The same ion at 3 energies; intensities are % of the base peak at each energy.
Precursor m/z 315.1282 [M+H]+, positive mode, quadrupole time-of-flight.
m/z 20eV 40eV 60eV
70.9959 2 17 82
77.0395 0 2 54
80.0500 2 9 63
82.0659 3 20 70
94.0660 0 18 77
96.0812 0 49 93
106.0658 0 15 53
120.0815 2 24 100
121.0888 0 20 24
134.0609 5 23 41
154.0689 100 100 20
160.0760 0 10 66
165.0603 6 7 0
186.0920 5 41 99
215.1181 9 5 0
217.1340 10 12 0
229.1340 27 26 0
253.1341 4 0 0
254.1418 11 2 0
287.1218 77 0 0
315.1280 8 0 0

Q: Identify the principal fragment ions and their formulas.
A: 229.1340 C14H17N2O+, 217.1340 C13H17N2O+, 186.0920 C12H12NO+, 160.0760 C10H10NO+, 134.0609 C8H8NO+, 120.0815 C8H10N+, 106.0658 C7H8N+, 96.0812 C6H10N+
Q: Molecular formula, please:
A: C16H18N4OS
Q: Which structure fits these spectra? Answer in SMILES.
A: Cc1cccc2nc(C3CCN(Cc4cnns4)CC3)oc12
